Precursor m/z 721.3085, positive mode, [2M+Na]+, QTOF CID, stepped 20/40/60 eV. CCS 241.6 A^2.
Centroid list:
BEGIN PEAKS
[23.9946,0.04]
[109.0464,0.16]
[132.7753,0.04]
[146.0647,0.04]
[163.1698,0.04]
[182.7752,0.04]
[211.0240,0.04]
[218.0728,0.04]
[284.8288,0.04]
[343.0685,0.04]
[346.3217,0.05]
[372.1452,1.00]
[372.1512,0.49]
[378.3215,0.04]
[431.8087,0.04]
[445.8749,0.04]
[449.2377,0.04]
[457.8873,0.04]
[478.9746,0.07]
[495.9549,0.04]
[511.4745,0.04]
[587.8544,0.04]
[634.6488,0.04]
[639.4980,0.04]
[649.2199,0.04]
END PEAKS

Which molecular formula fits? C18H21F2N3O2. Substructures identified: amide; benzene ring; pyrazole. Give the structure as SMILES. CCC1(CNC(=O)c2cnn(C)c2C(F)F)OCCc2ccccc21.
